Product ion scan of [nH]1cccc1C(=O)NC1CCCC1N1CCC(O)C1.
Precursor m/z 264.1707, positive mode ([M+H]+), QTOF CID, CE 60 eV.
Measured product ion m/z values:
strong (>30%): 94.029 84.081
medium (5-30%): 67.055 68.050 66.034
weak (<5%): 111.056 136.113 96.082
CCS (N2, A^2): 162.4
